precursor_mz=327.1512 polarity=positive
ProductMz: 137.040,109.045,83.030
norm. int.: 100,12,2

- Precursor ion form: [M+H]+
- How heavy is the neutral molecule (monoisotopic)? 326.1431
- Give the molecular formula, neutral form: C19H19FN2O2
- Assign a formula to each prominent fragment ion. 137.040 C8H6FO+, 109.045 C7H6F+
- Fingerprint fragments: 109.045 = fluorobenzyl
- Identify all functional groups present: amide, benzene ring, pyrrolidine, aryl fluoride
- Best-matching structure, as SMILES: Cc1ccc(F)c(C(=O)N2CCC(C(N)=O)(c3ccccc3)C2)c1
- Instrument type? Bruker timsTOF Pro 2
- Collision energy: 40 eV
- CCS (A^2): 248.3
